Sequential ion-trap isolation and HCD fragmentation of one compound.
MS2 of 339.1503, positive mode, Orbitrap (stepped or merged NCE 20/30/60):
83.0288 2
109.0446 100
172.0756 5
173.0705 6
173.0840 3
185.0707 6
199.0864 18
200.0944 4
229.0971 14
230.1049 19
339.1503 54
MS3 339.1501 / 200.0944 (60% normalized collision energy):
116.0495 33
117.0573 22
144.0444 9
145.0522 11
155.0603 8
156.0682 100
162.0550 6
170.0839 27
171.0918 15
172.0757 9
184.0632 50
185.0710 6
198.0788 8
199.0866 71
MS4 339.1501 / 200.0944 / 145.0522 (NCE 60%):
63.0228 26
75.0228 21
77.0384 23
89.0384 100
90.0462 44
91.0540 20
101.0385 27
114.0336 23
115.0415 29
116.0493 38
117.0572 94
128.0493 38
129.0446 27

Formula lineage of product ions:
C20H20FN2O2+, minus C8H8FO gives C12H12N2O+, minus C3H5N gives C9H7NO+
Q: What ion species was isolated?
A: [M+H]+
Q: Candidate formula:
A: C20H19FN2O2
Q: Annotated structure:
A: O(Cc1ccc(F)cc1)c1cccc2ccc(N3CCOCC3)nc12
